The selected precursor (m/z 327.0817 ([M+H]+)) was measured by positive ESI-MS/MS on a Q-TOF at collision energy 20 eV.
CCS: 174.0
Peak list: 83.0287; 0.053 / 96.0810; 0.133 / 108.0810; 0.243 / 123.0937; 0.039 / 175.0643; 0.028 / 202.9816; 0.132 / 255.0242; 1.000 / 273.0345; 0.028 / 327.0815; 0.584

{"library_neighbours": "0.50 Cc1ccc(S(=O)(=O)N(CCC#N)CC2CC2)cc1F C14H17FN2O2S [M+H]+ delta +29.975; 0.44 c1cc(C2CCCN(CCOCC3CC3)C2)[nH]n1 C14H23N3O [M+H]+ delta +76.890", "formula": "C14H15FN2O4S", "fragments": "255.0242 C10H8FN2O3S+; 202.9816 C7H4FO4S+; 108.0810 C7H10N+; 96.0810 C6H10N+", "smiles": "C(C#N)CN(CC1CC1)S(=O)(=O)c1ccc(C(=O)O)cc1F"}
